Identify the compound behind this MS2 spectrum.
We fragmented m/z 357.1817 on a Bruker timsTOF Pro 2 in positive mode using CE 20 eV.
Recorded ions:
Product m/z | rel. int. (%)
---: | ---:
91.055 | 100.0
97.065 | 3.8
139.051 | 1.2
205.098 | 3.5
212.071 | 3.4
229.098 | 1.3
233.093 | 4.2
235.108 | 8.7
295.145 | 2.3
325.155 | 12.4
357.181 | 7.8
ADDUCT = [M+H]+
FORMULA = C20H24N2O4
SMILES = COC1(CNC(=O)c2ccnc(OCc3ccccc3)c2)CCOCC1
